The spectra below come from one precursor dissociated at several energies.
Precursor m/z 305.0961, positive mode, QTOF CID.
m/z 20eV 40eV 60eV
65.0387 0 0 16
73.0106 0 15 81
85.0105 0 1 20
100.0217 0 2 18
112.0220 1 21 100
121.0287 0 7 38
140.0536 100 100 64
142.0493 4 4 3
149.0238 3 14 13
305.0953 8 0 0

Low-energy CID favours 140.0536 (C7H10NS+), whereas high-energy CID favours 112.0220 (C5H6NS+).
{"adduct": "[M+H]+", "fragments": "149.0238 C8H5O3+, 140.0536 C7H10NS+, 121.0287 C7H5O2+, 112.0220 C5H6NS+, 100.0217 C4H6NS+", "formula": "C15H16N2O3S", "smiles": "O=C(O)c1cccc(C(=O)NC(CC)c2ncc(C)s2)c1"}
